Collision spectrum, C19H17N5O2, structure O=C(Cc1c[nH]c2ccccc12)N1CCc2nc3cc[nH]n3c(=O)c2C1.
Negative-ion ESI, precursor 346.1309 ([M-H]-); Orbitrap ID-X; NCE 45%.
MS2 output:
41.9980	18
148.0508	3
160.0507	100
162.0664	6
173.0711	15
189.0772	11
346.1298	13
